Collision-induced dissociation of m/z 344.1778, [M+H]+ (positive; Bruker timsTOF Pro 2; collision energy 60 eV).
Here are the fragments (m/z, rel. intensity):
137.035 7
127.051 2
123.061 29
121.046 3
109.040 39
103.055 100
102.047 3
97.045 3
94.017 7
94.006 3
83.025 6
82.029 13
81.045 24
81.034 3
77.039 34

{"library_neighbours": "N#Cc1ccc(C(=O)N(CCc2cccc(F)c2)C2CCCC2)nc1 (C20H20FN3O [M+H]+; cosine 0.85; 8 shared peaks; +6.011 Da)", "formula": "C19H22FN3O2", "precursor_ion": "C19H23FN3O2+", "fragments": "137.035 C6H5N2O2+; 123.061 C8H8F+; 103.055 C8H7+", "smiles": "COc1ccc(C(=O)N(CCc2cccc(F)c2)C2CCCC2)nn1"}
